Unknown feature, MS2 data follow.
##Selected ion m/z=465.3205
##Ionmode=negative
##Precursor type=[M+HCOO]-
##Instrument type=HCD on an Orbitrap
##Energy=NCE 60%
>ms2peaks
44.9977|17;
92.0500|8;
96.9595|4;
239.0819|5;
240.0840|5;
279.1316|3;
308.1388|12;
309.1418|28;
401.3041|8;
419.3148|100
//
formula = C26H44O4
class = Lipids and lipid-like molecules > Steroids and steroid derivatives > Bile acids, alcohols and derivatives
groups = carboxylic acid; alcohol; steroid-type tetracycle
name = Obeticholic acid
smiles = CC12CCC3C(C(O)C(CC)C4CC(O)CCC43C)C1CCC2C(C)CCC(=O)O
